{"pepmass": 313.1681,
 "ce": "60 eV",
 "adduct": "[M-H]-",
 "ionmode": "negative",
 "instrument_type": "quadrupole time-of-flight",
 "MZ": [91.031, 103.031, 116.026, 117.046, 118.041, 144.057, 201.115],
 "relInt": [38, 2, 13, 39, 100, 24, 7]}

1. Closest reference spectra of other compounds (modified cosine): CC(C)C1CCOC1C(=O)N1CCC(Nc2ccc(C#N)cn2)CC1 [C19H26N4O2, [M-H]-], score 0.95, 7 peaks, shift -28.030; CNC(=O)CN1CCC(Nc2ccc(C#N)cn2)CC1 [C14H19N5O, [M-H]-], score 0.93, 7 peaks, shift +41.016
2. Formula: C17H22N4O2
3. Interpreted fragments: 144.057 C8H6N3-, 118.041 C6H4N3-, 117.046 C7H5N2-, 116.026 C6H2N3-, 91.031 C5H3N2-
4. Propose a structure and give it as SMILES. CC(O)(C(=O)N1CCC(Nc2ccc(C#N)cn2)CC1)C1CC1
